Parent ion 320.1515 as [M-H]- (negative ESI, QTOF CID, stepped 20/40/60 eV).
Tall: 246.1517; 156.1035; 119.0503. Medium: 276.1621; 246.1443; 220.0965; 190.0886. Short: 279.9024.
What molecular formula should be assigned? C17H23NO5. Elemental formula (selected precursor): C17H22NO5-. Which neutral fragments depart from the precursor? CO2 (carbon dioxide) to 276.1621. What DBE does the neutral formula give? 7. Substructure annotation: carboxylic acid, amide, methoxy, benzene ring. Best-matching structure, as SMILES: O1CCCCC1CCC(=O)NCc1ccc(OC)c(C(=O)O)c1.
